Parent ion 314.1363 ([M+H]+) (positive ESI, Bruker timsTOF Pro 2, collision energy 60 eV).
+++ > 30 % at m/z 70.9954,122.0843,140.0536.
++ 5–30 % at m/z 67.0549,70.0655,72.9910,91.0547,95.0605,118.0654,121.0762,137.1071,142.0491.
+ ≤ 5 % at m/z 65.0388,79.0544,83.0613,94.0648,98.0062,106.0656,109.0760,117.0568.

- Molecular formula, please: C14H23N3OS2
- Structure, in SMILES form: CSC1CCC(NC(=O)NCc2csc(C(C)C)n2)C1
